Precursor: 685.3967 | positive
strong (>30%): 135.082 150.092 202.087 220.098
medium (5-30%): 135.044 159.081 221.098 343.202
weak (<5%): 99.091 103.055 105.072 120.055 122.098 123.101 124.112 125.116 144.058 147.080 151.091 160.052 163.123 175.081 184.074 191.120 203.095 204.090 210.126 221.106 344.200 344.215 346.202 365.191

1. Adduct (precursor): [2M+H]+
2. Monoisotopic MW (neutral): 342.1943
3. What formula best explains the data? C20H26N2O3
4. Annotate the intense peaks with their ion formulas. 220.098 C12H14NO3+, 150.092 C9H12NO+, 135.082 C9H11O+
5. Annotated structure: CCn1c(C)cc(C(=O)N2CC(O)CC2c2cccc(OC)c2)c1C
6. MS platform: Bruker timsTOF Pro 2
7. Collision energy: 60 eV
8. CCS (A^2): 258.8
